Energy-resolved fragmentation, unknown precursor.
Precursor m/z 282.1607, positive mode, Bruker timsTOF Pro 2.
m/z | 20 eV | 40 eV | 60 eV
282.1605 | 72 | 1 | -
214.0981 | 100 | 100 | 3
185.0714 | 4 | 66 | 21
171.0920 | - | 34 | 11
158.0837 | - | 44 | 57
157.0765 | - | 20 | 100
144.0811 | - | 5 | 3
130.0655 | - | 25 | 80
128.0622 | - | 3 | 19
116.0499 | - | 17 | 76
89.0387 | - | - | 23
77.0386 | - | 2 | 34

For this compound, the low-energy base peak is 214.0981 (C12H12N3O+) and the high-energy base peak is 157.0765 (C10H9N2+).
What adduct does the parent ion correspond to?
[M+H]+
Empirical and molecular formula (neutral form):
C17H19N3O
Any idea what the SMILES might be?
C12(CCC1)CCN2C(=O)c1cc(-c2ccccc2)nn1C
